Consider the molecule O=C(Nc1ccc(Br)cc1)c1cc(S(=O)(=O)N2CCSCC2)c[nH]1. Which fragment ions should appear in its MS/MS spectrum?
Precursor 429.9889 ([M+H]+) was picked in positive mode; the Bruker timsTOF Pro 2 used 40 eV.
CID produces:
DOMINANT [> 30 %] at m/z 170.9681; 262.9817.
INTERMEDIATE [5–30 %] at m/z 88.0221; 104.0538; 155.9739; 166.0006; 184.0617.
Ion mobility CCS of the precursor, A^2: 203.1
